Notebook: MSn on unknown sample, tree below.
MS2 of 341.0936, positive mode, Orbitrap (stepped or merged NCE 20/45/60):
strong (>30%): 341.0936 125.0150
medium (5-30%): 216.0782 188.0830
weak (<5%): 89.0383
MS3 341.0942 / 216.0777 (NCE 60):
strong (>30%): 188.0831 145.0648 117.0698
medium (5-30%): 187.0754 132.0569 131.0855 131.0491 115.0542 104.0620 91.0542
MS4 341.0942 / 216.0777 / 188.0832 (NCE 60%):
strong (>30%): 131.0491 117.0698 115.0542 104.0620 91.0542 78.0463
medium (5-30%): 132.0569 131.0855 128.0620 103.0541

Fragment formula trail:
C20H18ClO3+, minus C7H6Cl gives C13H12O3+, minus CO gives C12H12O2+
1. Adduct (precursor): [M+H]+
2. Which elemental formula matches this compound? C20H17ClO3
3. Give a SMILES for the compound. O=c1oc2cc(OCc3ccccc3Cl)ccc2c2c1CCCC2
